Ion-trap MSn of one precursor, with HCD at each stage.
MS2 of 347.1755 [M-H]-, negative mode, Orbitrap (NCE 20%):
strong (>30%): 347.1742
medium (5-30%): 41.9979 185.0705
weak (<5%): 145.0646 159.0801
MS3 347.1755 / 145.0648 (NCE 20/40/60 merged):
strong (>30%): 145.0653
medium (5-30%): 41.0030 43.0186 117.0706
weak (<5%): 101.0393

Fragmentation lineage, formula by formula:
C22H23N2O2-, minus C12H14N2O gives C10H9O-
Anyone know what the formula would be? C22H24N2O2. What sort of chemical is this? Indoles and derivatives / Indoles. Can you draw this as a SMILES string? O=C(NCCc1c[nH]c2ccccc12)C1(c2ccccc2)CCOCC1.
